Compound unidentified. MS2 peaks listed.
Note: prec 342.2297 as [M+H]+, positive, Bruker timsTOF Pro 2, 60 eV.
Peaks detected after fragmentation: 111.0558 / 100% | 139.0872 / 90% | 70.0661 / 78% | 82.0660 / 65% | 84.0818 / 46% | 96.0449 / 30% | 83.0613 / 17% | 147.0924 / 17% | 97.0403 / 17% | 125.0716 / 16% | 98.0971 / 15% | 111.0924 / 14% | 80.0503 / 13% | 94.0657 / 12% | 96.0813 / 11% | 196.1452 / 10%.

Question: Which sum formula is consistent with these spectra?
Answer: C19H27N5O
Question: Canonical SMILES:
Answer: CC(C)N1C(=O)NC2CN(CCc3nc4ccccc4n3C)CCC21
